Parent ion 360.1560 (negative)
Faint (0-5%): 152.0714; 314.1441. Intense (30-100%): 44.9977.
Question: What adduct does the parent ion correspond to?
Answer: [M+HCOO]-
Question: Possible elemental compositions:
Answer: C15H23F2N3S (-0.9 ppm), C17H21N3O3 (-1.6 ppm), C11H22N7O2P (+1.7 ppm), C8H23FN7O3P (-1.9 ppm), C12H24F3N3OS (-4.5 ppm); 17 CHNOPSFCl formulas within 5 ppm
Question: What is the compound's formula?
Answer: C17H21N3O3
Question: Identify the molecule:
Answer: 2-(furan-2-yl)-N-[2-(3-methylpyridin-4-yl)ethyl]morpholine-4-carboxamide
Question: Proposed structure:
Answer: O1CCN(C(=O)NCCc2ccncc2C)CC1c1ccco1
Question: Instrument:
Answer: Orbitrap ID-X
Question: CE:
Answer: 15% (normalized)
